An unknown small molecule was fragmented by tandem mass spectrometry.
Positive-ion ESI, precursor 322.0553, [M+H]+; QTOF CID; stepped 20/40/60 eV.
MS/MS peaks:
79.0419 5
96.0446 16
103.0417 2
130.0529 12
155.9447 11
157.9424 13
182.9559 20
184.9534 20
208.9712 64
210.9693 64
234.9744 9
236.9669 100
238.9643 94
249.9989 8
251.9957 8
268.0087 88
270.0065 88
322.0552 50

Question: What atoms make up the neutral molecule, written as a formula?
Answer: C14H16BrN3O
Question: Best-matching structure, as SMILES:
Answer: CN(Cc1cc(=O)n2cc(Br)ccc2n1)CC1CC1
Question: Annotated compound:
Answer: 7-bromo-2-{[(cyclopropylmethyl)(methyl)amino]methyl}-4H-pyrido[1,2-a]pyrimidin-4-one
